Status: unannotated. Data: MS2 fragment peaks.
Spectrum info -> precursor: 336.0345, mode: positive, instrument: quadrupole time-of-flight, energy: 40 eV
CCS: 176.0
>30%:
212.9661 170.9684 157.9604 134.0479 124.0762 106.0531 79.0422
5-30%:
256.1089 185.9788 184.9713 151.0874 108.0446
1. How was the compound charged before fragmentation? [M+H]+
2. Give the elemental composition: C14H14BrN3O2
3. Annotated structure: O=C(NCc1ccncc1Br)c1noc2c1CCCC2
